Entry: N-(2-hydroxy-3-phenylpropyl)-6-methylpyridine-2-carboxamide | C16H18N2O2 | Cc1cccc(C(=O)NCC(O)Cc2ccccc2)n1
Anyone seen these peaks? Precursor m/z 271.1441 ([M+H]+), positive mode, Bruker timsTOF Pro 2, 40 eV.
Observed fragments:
Big peaks [>30%]: 92.050 117.070. Mid-size peaks [5-30%]: 91.055 115.055 120.045. Small peaks [<5%]: 65.040.
CCS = 164.2
